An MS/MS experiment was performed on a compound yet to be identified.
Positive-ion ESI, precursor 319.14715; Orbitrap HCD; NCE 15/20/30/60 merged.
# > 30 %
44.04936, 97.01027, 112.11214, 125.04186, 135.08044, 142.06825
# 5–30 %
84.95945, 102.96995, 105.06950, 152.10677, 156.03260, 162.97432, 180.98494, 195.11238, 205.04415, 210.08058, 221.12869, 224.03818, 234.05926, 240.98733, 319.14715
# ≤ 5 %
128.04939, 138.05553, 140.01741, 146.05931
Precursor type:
[M+H]+
Monoisotopic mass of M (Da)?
318.1402
Formula:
C17H22N2O2S
Structural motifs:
methoxy; urea; benzene ring; thiophene
Tentative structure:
COc1ccc(CCNC(=O)NC(C)Cc2cccs2)cc1
